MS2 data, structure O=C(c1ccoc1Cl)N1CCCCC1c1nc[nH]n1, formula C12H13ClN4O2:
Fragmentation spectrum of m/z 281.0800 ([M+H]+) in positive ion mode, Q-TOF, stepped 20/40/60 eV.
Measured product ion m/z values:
72.984 13 C3H2Cl+
86.963 17
128.974 100 C5H2ClO2+
136.087 16 C7H10N3+
179.093 7 C8H11N4O+
281.080 36 C12H14ClN4O2+
